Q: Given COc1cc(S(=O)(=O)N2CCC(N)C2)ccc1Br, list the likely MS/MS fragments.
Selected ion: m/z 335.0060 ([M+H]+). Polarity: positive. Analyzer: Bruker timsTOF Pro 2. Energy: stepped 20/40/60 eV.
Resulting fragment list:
tall (> 30 %) | 154.950, 184.960, 248.922, 317.980, 335.006
medium (5–30 %) | 78.047, 169.937, 212.967
